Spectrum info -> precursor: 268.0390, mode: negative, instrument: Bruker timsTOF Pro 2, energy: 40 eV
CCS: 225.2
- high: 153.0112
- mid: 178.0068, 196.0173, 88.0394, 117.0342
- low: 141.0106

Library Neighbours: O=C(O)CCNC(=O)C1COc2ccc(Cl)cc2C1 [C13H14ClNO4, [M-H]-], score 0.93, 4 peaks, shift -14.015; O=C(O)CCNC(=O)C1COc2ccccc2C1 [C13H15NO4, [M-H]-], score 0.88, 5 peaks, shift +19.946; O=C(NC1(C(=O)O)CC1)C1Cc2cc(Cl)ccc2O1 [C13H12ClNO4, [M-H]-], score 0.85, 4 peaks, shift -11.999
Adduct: [M-H]-
Neutral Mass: 269.0455
Candidate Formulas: C13H7F4NO (-0.4 ppm), C12H12ClNO4 (+2.9 ppm), C10H8F5NO2 (-4.6 ppm), C11H7N7S (-7.8 ppm); 37 CHNOPSFCl formulas within 10 ppm
Formula: C12H12ClNO4
Precursor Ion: C12H11ClNO4-
Fragments: 196.0173 C9H7ClNO2-; 178.0068 C9H5ClNO-; 153.0112 C8H6ClO-; 117.0342 C8H5O-; 88.0394 C3H6NO2-
Name: 3-[(5-chloro-2,3-dihydro-1-benzofuran-2-yl)formamido]propanoic acid
Smiles: O=C(O)CCNC(=O)C1Cc2cc(Cl)ccc2O1
